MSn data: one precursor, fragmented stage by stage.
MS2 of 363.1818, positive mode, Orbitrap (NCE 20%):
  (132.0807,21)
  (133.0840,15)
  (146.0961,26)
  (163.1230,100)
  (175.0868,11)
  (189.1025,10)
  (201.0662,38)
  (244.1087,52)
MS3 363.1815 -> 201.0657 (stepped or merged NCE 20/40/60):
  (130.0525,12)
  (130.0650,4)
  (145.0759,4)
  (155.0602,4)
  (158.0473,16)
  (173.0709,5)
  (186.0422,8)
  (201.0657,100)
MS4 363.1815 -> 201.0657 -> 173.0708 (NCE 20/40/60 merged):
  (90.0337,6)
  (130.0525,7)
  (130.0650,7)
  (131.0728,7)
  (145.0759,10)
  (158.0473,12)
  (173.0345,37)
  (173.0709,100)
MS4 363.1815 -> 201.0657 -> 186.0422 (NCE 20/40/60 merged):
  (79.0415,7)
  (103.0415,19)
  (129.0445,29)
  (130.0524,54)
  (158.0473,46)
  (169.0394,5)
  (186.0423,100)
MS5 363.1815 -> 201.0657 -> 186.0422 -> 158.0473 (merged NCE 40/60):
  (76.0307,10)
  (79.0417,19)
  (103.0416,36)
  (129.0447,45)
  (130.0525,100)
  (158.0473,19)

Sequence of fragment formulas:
C21H23N4O2+ -(C10H14N2)-> C11H9N2O2+ -(CO)-> C10H9N2O+
C21H23N4O2+ -(C10H14N2)-> C11H9N2O2+ -(CH3)-> C10H6N2O2+ -(CO)-> C9H6N2O+
adduct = [M+H]+
formula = C21H22N4O2
smiles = c1cc2ccc(=O)n(C)c2cc1NC(=O)NCCN1CCc2ccccc21
